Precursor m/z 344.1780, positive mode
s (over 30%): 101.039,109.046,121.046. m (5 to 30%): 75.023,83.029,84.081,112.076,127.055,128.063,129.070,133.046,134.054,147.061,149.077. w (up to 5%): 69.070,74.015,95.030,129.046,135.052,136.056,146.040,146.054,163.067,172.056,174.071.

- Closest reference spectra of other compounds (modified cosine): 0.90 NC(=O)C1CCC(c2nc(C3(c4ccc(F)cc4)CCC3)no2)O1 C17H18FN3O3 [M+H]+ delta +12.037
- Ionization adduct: [M+H]+
- Possible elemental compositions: C13H28Cl2FN5 (+0.4 ppm), C21H26ClNO (+1.3 ppm), C10H24F2N7O2P (+2.9 ppm), C19H22FN3O2 (+3.3 ppm); 43 CHNOPSFCl formulas within 10 ppm
- What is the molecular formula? C19H22FN3O2
- Exercise: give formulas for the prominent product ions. 134.054 C9H7F+, 121.046 C8H6F+, 112.076 C6H10NO+, 109.046 C7H6F+, 84.081 C5H10N+
- SMILES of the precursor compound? c1(C2(c3ccc(F)cc3)CCC2)noc(C2CCCN(C(C)=O)C2)n1
- Instrument: Bruker timsTOF Pro 2
- CE: 60 eV
- Collision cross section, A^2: 174.7
